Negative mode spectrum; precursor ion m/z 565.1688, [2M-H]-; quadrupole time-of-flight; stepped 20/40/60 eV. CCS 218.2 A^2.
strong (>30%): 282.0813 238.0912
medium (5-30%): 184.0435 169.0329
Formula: C13H17NO4S
Smiles: Cc1ccc(S(=O)(=O)N2CCC(C(=O)O)C2)cc1C
